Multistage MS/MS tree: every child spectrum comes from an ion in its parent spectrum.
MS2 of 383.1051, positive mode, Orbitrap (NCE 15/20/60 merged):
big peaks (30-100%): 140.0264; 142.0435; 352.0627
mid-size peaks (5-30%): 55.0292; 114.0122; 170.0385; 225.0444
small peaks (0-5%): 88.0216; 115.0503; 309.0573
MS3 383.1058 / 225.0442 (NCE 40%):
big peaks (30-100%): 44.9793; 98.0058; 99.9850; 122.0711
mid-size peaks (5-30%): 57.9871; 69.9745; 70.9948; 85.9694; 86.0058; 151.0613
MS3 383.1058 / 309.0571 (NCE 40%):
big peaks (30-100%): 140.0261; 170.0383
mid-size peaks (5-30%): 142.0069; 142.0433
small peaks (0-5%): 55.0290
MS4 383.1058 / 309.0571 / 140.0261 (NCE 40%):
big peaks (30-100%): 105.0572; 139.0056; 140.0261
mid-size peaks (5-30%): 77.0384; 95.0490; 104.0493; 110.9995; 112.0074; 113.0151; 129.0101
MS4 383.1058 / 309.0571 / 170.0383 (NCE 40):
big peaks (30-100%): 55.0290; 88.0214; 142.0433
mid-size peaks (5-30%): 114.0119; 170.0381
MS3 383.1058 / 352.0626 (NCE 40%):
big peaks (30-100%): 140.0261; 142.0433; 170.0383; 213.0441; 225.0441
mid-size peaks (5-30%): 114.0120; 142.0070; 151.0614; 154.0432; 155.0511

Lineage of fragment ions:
C15H20ClN6O2S+, minus C7H11ClN2 gives C8H9N4O2S+
C15H20ClN6O2S+, minus C2H6N2O gives C13H14ClN4OS+, minus C6H7N3OS gives C7H7ClN+
C15H20ClN6O2S+, minus C2H6N2O gives C13H14ClN4OS+, minus C7H6ClN gives C6H8N3OS+
C15H20ClN6O2S+, minus CH5N gives C14H15ClN5O2S+
Question: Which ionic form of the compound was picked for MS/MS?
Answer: [M+H]+
Question: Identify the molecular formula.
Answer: C15H19ClN6O2S
Question: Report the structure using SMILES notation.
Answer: CCn1c(CNc2cccc(Cl)c2)nnc1SCC(=O)NC(=O)NC
Question: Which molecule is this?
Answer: N-[({5-[(3-chloroanilino)methyl]-4-ethyl-4H-1,2,4-triazol-3-yl}sulfanyl)acetyl]-N'-methylurea
